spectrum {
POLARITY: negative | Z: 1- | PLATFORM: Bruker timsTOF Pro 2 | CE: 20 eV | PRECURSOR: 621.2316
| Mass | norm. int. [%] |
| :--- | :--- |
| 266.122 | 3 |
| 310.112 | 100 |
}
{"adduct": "[2M-H]-", "neutral_mass": "311.1191", "formula": "C15H21NO4S", "fragments": "310.112 C15H20NO4S-", "groups": "carboxylic acid, sulfonamide, benzene ring, piperidine", "smiles": "CC(C)c1ccc(S(=O)(=O)N2CCCC(C(=O)O)C2)cc1"}
